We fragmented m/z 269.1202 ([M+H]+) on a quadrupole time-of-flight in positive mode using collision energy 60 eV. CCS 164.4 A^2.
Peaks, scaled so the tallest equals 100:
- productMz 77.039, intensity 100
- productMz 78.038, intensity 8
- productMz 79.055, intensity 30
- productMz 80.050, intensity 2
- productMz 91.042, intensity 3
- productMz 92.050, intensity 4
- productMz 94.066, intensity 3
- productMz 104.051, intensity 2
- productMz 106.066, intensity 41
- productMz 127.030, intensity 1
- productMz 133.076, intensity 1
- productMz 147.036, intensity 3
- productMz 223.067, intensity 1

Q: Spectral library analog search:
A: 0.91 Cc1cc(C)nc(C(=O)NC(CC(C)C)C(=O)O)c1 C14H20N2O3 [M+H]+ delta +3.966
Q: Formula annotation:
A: C15H13FN4
Q: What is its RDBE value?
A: 11
Q: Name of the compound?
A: 8-fluoro-N-[(5-methylpyridin-3-yl)methyl]quinazolin-4-amine
Q: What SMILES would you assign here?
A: Cc1cncc(CNc2ncnc3c(F)cccc23)c1
